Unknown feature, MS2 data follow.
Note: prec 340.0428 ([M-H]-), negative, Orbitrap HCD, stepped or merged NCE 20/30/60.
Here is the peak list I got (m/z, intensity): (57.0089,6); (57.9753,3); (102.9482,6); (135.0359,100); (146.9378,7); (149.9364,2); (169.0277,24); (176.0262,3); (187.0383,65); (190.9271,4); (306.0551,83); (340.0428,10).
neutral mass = 341.0513
formula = C13H13ClFN5OS
rdbe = 9
smiles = Cc1c(Cl)c(C(=O)NNC(=S)Nc2ccc(F)cc2)nn1C
